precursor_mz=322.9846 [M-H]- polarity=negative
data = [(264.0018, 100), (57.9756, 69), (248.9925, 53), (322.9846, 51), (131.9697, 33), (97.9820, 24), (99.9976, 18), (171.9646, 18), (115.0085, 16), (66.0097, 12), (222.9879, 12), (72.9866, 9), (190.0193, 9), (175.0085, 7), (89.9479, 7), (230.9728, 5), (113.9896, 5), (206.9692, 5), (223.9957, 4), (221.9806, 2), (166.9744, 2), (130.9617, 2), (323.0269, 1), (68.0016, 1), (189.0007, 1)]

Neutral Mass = 323.9922
Formula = C10H8N6OS3
Fragments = 223.9957 C8H6N3OS2-; 206.9692 C8H3N2OS2-; 171.9646 C4H2N3OS2-; 131.9697 C2H2N3S2-; 99.9976 C2H2N3S-; 97.9820 C2N3S-; 57.9756 CNS-
Smiles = Nc1nnc(SCC(=O)Nc2cccc3nsnc23)s1
Name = 2-[(5-amino-1,3,4-thiadiazol-2-yl)sulfanyl]-N-(2,1,3-benzothiadiazol-4-yl)acetamide
Instrument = Orbitrap ID-X
Collision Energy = 20% (normalized)
